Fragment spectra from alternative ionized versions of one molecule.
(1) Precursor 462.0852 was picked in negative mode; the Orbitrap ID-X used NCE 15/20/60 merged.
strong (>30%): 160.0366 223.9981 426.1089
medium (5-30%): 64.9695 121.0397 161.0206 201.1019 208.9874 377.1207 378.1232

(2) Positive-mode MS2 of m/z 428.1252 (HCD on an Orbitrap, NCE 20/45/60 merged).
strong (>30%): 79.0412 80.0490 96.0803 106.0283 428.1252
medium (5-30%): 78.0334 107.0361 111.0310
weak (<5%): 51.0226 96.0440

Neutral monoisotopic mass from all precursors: 427.1158 from 462.0852 as [M+Cl]-, 427.1179 from 428.1252 as [M+H]+.
Identify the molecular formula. C19H20F3N3O3S
Which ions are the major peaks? from the [M+H]+ precursor, 107.0361 C6H5NO+; 106.0283 C6H4NO+; 96.0803 C6H10N+; 80.0490 C5H6N+; 79.0412 C5H5N+
Q: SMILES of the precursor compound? FC(F)(F)c1ccc(S(=O)(=O)NCC2CCN(C(=O)c3ccncc3)CC2)cc1
